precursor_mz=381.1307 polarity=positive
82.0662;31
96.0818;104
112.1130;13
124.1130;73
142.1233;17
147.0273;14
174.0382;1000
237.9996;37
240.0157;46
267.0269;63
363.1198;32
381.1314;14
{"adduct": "[M+H]+", "candidate_formulas": "C18H24N2O3S2 (+1.5 ppm), C13H25ClF3N2O3P (-2.4 ppm), C10H21Cl2F3N8 (+4.2 ppm), C17H27Cl2FN2S (-5.7 ppm), C19H25O4PS (+6.1 ppm); 141 CHNOPSFCl formulas within 10 ppm", "formula": "C18H24N2O3S2", "precursor_ion": "C18H25N2O3S2+", "smiles": "c1sc(-c2cccc(S(=O)(=O)N3CCC(CO)(CCC)C3)c2)nc1C", "instrument": "Bruker timsTOF Pro 2", "collision_energy": "40 eV", "ccs": "186.4"}
